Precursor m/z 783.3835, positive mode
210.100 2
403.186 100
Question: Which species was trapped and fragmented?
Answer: [2M+Na]+
Question: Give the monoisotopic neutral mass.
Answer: 380.1961
Question: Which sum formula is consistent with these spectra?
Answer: C20H24N6O2
Question: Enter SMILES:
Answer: O=C(Cn1nc2n(c1=O)CCCCC2)NCc1ccccc1Cn1cccn1
Question: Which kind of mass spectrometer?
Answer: Bruker timsTOF Pro 2
Question: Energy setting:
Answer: 60 eV
Question: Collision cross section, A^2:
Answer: 275.6
